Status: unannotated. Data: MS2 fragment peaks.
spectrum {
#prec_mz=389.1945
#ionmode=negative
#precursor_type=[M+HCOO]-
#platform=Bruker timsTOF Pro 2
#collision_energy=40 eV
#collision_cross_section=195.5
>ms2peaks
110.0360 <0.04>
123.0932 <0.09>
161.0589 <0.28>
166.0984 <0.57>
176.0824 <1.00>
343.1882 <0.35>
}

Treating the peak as [M+HCOO]- leaves a neutral of 389.1945 - 44.9982 = 344.1963 Da.
Formula: C17H24N6O2, +0.6 ppm, RDBE 9 (one of 37 candidates at 10 ppm).
Annotated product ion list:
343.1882 C17H23N6O2-, loss of formic acid from the adduct (CH2O2)
176.0824 C9H10N3O-, loss of C9H15N3O3
166.0984 C8H12N3O-, loss of C10H13N3O3
123.0932 C7H11N2-, loss of C11H14N4O4
110.0360 C4H4N3O-, loss of C14H21N3O3
Fragment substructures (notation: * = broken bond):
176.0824 *C1CC(=O)N(C)C1c1ccnn1C
166.0984 *NC(=O)c1cnn(C(C)(C)C)c1
123.0932 *c1cnn(C(C)(C)C)c1
110.0360 *NC(=O)c1cnn(*)c1
The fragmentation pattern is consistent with CN1C(=O)CC(NC(=O)c2cnn(C(C)(C)C)c2)C1c1ccnn1C, formula C17H24N6O2.
